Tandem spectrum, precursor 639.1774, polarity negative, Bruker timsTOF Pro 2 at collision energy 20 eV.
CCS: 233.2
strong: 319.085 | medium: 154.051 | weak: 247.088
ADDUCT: [2M-H]-
FORMULA: C14H13FN4O4
SMILES: O=C(O)C1COCCN1C(=O)c1cn(-c2ccc(F)cc2)nn1
